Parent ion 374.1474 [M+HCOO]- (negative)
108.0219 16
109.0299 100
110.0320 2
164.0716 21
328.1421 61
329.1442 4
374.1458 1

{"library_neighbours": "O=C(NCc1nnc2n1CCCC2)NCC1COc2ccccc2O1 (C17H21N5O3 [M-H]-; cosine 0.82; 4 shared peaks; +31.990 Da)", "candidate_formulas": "C16H19N5O3 (+1.2 ppm), C11H28ClN5S2 (+5.3 ppm), C15H23NO7 (+5.3 ppm); 41 CHNOPSFCl formulas within 10 ppm", "formula": "C16H19N5O3", "fragments": "328.1421 C16H18N5O3-, 164.0716 C9H10NO2-, 109.0299 C6H5O2-, 108.0219 C4H2N3O-", "neutral_losses": "CH2O2 (formic acid from the adduct) to 328.1421", "smiles": "C1CCc2nnc(CNC(=O)NCC3COc4ccccc4O3)n21", "instrument": "Bruker timsTOF Pro 2", "collision_energy": "stepped 20/40/60 eV", "ccs": "192.3"}
